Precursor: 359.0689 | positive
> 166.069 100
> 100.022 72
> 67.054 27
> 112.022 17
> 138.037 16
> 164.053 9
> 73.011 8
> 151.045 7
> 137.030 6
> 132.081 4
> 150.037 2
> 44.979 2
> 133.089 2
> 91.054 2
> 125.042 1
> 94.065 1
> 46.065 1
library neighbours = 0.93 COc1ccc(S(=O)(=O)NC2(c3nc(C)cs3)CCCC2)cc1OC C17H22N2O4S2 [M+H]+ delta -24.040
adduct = [M+H]+
formula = C15H16F2N2O2S2
smiles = Cc1csc(C2(NS(=O)(=O)c3c(F)cccc3F)CCCC2)n1
instrument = Orbitrap ID-X
collision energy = NCE 60%
